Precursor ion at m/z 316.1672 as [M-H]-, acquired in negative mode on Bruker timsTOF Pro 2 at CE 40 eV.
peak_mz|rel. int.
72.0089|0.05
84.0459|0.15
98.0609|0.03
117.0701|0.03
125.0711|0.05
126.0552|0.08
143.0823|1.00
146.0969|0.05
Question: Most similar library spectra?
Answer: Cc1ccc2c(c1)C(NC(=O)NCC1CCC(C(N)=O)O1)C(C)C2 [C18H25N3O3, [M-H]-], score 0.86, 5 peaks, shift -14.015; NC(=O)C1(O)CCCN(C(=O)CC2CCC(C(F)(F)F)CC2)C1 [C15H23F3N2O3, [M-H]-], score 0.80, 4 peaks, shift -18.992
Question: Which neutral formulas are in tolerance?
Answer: C9H25ClFN7O2 (+0.8 ppm), C17H23N3O3 (+1.7 ppm), C16H28ClNO3 (-4.1 ppm), C17H23F4N (-6.9 ppm); 22 CHNOPSFCl formulas within 10 ppm
Question: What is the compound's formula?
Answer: C17H23N3O3
Question: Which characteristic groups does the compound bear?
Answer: amide; urea; benzene ring
Question: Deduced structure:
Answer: NC(=O)C1CCC(CNC(=O)N2CCc3ccccc3CC2)O1
